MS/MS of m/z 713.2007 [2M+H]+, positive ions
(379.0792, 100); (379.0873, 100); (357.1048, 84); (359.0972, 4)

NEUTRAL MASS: 356.0961
FORMULA: C16H21ClN2O3S
PRECURSOR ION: C32H43Cl2N4O6S2+
INSTRUMENT: Bruker timsTOF Pro 2
COLLISION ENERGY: 20 eV
CCS: 239.3
